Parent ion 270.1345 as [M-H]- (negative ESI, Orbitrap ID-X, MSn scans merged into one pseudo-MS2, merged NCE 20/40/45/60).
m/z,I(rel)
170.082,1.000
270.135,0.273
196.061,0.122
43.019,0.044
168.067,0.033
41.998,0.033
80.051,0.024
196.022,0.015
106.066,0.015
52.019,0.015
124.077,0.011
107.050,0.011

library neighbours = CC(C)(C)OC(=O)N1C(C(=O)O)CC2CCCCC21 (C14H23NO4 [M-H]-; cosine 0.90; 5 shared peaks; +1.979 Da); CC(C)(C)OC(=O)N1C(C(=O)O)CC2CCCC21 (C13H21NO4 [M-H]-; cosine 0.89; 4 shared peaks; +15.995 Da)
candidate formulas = C11H23F2NO2S (+0.1 ppm), C13H21NO5 (-0.7 ppm), C7H22N5O4P (+3.1 ppm), C14H25NS2 (-3.9 ppm), C10H22FNO6 (-4.9 ppm); 8 CHNOPSFCl formulas within 5 ppm
formula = C13H21NO5
fragments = 196.061 C9H10NO4-, 170.082 C8H12NO3-, 168.067 C8H10NO3-, 43.019 C2H3O-, 41.998 CNO-
rdbe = 4
smiles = CC(C)(C)OC(=O)N1C2CCC(C(O)C2)C1C(=O)O
